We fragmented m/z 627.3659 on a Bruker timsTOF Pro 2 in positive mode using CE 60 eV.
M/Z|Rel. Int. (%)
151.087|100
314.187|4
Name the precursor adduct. [2M+H]+. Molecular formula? C18H23N3O2. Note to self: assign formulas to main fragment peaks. 314.187 C18H24N3O2+; 151.087 C8H11N2O+. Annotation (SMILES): Cc1ccc2c(c1)OC(C)CN2C(=O)c1cc(C(C)(C)C)n[nH]1.
